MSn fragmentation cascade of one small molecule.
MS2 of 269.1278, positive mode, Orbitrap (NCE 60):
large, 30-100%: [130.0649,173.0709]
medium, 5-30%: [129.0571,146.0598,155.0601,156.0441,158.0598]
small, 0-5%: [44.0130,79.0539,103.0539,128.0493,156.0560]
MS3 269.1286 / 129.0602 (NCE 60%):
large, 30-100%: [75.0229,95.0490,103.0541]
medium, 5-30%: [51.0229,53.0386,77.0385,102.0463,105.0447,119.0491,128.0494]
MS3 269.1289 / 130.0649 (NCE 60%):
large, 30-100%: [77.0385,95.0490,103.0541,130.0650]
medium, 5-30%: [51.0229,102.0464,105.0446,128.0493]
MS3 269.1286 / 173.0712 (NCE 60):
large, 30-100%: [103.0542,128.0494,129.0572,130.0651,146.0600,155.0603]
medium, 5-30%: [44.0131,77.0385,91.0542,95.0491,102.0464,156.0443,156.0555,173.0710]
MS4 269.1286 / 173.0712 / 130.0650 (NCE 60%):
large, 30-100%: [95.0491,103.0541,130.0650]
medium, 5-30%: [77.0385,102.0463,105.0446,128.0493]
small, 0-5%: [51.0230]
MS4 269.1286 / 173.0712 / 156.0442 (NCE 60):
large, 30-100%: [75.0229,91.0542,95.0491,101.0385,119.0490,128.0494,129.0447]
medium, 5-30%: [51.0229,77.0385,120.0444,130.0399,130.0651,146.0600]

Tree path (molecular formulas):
C16H17N2O2+, minus C7H9NO2 gives C9H8N+
C16H17N2O2+, minus C6H8O gives C10H9N2O+, minus CHNO gives C9H8N+
C16H17N2O2+, minus C6H8O gives C10H9N2O+, minus H3N gives C10H6NO+
ADDUCT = [M+H]+
FORMULA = C16H16N2O2
SMILES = O=C(NC1C=CC(CO)C1)c1cccc2cnccc12
